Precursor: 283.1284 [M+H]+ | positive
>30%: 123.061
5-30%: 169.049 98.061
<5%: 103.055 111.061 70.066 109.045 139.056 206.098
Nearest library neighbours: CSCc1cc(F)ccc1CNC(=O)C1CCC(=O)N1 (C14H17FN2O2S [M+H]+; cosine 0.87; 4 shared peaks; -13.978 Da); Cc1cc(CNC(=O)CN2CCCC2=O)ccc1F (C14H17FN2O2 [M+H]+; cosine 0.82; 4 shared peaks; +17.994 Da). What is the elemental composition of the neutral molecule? C14H19FN2OS. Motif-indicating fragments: 70.066 = pyrrolinium (proline/pyrrolidine immonium). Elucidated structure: CSCc1cc(F)ccc1CNC(=O)C1CCNC1. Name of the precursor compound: N-({4-fluoro-2-[(methylsulfanyl)methyl]phenyl}methyl)pyrrolidine-3-carboxamide. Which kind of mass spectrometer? Bruker timsTOF Pro 2. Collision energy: 40 eV. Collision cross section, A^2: 169.5.
